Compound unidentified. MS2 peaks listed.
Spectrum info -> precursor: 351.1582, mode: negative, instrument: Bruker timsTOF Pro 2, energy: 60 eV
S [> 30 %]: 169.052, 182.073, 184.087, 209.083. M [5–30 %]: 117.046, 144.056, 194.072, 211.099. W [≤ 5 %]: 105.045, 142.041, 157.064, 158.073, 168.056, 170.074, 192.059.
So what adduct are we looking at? [M-H]-. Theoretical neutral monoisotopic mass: 352.1648. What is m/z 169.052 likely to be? C9H5N4-. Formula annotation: C18H20N6O2. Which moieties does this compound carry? amide; methoxy; pyridine; pyrrolidine; imidazole; pyrazole. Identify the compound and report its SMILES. c1cnn(CC(=O)N2CC(OC)CC2c2nc(-c3cccnc3)c[nH]2)c1. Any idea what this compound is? 1-[(2S,4R)-4-methoxy-2-[4-(pyridin-3-yl)-1H-imidazol-2-yl]pyrrolidin-1-yl]-2-(1H-pyrazol-1-yl)ethan-1-one.
